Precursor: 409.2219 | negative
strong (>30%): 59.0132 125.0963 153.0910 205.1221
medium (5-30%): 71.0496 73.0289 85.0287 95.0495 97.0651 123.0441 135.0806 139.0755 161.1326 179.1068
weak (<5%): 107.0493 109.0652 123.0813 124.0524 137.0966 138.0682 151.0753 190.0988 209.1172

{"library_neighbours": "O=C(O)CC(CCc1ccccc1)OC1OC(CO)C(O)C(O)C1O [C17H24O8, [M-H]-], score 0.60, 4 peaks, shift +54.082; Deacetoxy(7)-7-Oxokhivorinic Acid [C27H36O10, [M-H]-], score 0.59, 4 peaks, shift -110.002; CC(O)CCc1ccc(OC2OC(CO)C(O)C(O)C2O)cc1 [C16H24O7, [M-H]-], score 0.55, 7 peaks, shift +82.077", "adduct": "[M-H]-", "neutral_mass": "410.2305", "candidate_formulas": "C19H26N10O (+0.2 ppm), C11H27F5N10O (+0.6 ppm), C16H35FN6OS2 (-1.5 ppm), C20H33F3O5 (+2.8 ppm), C22H34O7 (-3.1 ppm); 33 CHNOPSFCl formulas within 5 ppm", "formula": "C22H34O7", "fragments": "205.1221 C13H17O2-, 153.0910 C9H13O2-, 125.0963 C8H13O-, 85.0287 C4H5O2-, 59.0132 C2H3O2-", "class": "Lipids and lipid-like molecules / Prenol lipids", "np_class": "Terpenoids / Diterpenoids / Labdane diterpenoids", "groups": "ester; ketone; alcohol", "smiles": "C=CC1(C)CC(=O)C2(O)C(C)(O1)C(O)C(OC(C)=O)C1C(C)(C)CCC(O)C12C", "name": "Isoforskolin", "reported_from": "Excoecaria cochinchinensis", "instrument": "Orbitrap ID-X", "collision_energy": "NCE 60%"}
